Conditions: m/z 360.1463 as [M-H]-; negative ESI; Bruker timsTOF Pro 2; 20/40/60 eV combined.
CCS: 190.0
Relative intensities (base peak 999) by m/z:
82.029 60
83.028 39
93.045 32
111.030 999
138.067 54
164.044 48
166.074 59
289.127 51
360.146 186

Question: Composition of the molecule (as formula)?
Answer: C20H19N5O2
Question: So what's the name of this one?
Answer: 1-[1-(2,2-diphenylacetyl)azetidin-3-yl]-1H-1,2,3-triazole-4-carboxamide
Question: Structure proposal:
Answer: NC(=O)c1cn(C2CN(C(=O)C(c3ccccc3)c3ccccc3)C2)nn1
